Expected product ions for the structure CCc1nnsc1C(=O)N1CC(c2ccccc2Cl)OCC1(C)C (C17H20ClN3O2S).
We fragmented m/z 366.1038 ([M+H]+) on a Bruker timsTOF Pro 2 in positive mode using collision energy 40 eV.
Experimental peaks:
#m/z RA Ion
73.0658 0.022 C4H9O+
115.0332 0.130 C4H7N2S+
137.0155 0.022 C8H6Cl+
145.0528 0.161
162.0108 1.000 C9H5ClN+
180.0216 0.886 C9H7ClNO+
366.1051 0.024 C17H21ClN3O2S+
Collision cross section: 179.8
